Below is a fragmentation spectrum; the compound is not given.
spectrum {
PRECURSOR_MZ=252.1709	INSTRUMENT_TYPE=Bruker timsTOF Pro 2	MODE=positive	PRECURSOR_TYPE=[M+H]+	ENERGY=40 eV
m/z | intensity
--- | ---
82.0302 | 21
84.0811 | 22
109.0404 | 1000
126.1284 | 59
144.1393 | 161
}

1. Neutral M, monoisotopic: 251.1634
2. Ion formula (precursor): C13H22N3O2+
3. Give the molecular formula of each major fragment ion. 144.1393 C8H18NO+; 126.1284 C8H16N+; 109.0404 C5H5N2O+
4. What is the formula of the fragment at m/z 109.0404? C5H5N2O+
5. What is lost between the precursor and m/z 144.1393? C5H4N2O
6. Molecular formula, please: C13H21N3O2
7. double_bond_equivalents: 5
8. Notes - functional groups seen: amide, alcohol, pyrrolidine, pyrazole
9. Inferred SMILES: Cc1[nH]ncc1C(=O)N1CCC(CO)(C(C)C)C1
10. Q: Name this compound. [1-(5-methyl-1H-pyrazole-4-carbonyl)-3-(propan-2-yl)pyrrolidin-3-yl]methanol
